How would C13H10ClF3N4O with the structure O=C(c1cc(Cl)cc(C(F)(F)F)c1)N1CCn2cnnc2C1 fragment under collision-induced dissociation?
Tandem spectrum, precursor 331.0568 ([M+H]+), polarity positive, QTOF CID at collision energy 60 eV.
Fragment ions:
178.987 (100), 206.985 (19), 144.018 (5), 160.997 (3)
CCS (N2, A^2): 176.9
